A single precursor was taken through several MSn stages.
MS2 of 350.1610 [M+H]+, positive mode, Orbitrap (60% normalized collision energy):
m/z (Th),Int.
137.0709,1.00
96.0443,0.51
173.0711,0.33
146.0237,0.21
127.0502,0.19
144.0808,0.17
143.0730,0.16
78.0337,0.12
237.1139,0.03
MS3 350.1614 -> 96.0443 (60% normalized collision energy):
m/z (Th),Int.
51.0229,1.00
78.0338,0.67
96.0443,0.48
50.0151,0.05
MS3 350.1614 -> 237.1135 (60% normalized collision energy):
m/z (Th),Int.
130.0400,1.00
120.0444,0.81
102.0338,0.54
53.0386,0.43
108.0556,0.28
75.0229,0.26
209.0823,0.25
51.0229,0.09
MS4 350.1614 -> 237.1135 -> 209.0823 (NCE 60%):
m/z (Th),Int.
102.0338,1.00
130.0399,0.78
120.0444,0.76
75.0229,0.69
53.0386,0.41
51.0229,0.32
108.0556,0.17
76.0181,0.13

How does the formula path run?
C19H20N5O2+ -(C5H7NO2)-> C14H13N4+ -(C2H4)-> C12H9N4+
1. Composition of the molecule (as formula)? C19H19N5O2
2. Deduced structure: CCn1nc(C)cc1C(=O)Nc1cccc(C(=O)Nc2ccccn2)c1
